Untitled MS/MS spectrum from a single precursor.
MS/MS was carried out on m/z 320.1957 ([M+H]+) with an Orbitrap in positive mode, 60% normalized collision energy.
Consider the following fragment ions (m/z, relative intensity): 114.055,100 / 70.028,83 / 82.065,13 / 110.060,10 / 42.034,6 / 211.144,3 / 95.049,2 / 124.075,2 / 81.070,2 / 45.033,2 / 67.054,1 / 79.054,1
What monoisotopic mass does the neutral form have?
319.1896
Name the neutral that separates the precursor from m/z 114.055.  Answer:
C12H18N2O
Q: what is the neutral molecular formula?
C17H25N3O3
Substructure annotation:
urea, pyridine, piperidine, morpholine
Enter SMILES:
Cc1cnccc1OCC1CCN(C(=O)N2CCOCC2)CC1
What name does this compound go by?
4-(4-{[(3-methylpyridin-4-yl)oxy]methyl}piperidine-1-carbonyl)morpholine
